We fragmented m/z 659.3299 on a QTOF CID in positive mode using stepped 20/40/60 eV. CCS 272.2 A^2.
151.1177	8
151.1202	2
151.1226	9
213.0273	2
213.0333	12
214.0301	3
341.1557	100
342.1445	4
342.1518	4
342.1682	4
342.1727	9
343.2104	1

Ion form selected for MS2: [2M+Na]+. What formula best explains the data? C16H22N4O3. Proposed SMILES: c1(-c2cc(NC(=O)N(C)C3CCN(C)CC3)no2)ccoc1C.
